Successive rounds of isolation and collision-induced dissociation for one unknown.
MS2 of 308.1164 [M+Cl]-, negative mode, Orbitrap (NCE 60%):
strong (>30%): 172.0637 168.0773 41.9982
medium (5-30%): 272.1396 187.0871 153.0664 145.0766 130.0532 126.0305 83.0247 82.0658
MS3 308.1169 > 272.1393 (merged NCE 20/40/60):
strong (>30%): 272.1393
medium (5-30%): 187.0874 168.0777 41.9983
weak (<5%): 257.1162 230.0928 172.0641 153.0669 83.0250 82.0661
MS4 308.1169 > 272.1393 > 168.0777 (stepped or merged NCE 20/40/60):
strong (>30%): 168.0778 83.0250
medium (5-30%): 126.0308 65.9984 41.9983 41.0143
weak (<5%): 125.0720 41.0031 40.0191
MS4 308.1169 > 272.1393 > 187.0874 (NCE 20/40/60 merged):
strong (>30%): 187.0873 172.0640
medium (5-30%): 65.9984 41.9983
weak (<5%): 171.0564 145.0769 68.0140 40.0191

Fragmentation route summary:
C15H19ClN3O2- -(ClH)-> C15H18N3O2- -(C8H8)-> C7H10N3O2-
1. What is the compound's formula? C15H19N3O2
2. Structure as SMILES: CC(Nc1cc(=O)n(C(C)C)c(=O)[nH]1)c1ccccc1
3. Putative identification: Mavacamten
